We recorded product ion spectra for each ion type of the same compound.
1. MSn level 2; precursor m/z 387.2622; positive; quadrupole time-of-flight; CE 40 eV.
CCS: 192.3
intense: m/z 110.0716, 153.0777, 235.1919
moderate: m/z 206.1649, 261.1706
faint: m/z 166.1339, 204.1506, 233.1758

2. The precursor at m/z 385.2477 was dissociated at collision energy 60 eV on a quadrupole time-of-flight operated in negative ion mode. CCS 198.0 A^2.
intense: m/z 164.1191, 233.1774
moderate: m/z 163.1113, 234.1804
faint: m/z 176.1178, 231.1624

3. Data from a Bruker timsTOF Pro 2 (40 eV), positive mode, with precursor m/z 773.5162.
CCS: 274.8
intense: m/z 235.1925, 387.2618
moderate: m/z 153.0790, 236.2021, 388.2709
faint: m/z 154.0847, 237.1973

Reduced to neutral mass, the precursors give 386.2549 from 387.2622 as [M+H]+; 386.2550 from 385.2477 as [M-H]-; 386.2545 from 773.5162 as [2M+H]+.
FORMULA: C19H30N8O
FRAGMENTS: from the [2M+H]+ precursor, 387.2618 C19H31N8O+; 235.1925 C13H23N4+; 153.0790 C6H9N4O+
SMILES: CC(NC(=O)N1CCCC(c2n[nH]c(C3CCCCC3)n2)C1)c1nncn1C
